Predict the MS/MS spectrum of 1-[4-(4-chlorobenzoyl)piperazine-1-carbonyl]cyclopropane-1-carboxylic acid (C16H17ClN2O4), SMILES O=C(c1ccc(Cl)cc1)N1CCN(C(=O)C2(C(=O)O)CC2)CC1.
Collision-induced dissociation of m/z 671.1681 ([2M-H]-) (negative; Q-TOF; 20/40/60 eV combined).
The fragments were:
[
(110.061; 21) [C6H8NO-]
(180.022; 15) [C9H7ClNO-]
(291.090; 72) [C15H16ClN2O2-]
(335.081; 100) [C16H16ClN2O4-]
]
